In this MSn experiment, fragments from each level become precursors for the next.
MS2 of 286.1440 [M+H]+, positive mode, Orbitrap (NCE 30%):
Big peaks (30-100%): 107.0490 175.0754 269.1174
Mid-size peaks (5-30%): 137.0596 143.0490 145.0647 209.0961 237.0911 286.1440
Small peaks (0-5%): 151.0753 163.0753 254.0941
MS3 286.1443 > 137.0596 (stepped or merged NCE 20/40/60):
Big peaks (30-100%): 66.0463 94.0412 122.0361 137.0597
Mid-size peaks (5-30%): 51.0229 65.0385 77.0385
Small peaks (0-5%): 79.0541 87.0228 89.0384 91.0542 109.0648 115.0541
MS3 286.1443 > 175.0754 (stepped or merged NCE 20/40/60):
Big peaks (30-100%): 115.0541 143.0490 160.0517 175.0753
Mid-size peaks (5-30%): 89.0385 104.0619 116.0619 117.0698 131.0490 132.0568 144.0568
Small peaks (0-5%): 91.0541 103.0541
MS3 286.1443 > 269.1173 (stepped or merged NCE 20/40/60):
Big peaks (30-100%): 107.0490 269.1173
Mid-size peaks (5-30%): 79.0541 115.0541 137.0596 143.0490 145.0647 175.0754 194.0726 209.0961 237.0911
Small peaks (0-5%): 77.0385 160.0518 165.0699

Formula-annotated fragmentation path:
C17H20NO3+ -(C9H11NO)-> C8H9O2+
C17H20NO3+ -(C6H9NO)-> C11H11O2+
C17H20NO3+ -(H3N)-> C17H17O3+
Question: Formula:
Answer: C17H19NO3
Question: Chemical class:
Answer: Organoheterocyclic compounds > Isoquinolines and derivatives
Question: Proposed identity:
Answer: Coclaurine
Question: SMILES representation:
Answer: COc1cc2c(cc1O)C(Cc1ccc(O)cc1)NCC2
